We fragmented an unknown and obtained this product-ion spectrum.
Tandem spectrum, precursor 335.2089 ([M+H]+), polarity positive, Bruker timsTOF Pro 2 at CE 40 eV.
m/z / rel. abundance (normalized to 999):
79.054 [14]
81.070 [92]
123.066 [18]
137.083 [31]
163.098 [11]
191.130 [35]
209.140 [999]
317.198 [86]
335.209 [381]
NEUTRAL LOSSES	H2O (water) to 317.198
FORMULA	C17H26N4O3
GROUPS	carboxylic acid; alcohol; piperidine; pyrimidine
NAME	4-({6-[3-(hydroxymethyl)piperidin-1-yl]pyrimidin-4-yl}amino)cyclohexane-1-carboxylic acid
SMILES	O=C(O)C1CCC(Nc2cc(N3CCCC(CO)C3)ncn2)CC1
